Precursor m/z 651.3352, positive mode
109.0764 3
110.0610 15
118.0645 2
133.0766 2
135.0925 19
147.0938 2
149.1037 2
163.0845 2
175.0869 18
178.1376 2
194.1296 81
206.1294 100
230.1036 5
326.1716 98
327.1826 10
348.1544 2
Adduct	[2M+H]+
Formula	C16H19N7O
Fragments	326.1716 C16H20N7O+, 206.1294 C11H16N3O+, 194.1296 C10H16N3O+, 175.0869 C10H11N2O+, 135.0925 C8H11N2+
Rdbe	11
Smiles	Cc1c(C2C(CNc3nccnc3C#N)CC(=O)N2C)cnn1C
Instrument	Bruker timsTOF Pro 2
Collision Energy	stepped 20/40/60 eV
Ccs	256.8
